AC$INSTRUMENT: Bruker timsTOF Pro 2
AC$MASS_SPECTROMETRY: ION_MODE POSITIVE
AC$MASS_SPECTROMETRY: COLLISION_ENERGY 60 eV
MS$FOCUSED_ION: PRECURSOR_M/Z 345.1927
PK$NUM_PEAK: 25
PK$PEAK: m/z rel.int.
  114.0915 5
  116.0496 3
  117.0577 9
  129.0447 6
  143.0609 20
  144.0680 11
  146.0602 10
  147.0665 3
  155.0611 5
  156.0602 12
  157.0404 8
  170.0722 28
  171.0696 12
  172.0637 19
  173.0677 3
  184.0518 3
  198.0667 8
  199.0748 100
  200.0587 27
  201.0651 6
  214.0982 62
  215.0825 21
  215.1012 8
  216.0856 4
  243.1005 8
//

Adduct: [M+H]+
Neutral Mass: 344.1848
Precursor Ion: C18H25N4O3+
Fragments: 214.0982 C12H12N3O+, 200.0587 C11H8N2O2+, 170.0722 C10H8N3+
Formula: C18H24N4O3
Rdbe: 9
Groups: amide, methoxy, tertiary amine, benzene ring, morpholine, pyrazole
Smiles: COc1ccc(C)cc1-n1ccc(C(=O)NCCN2CCOCC2)n1
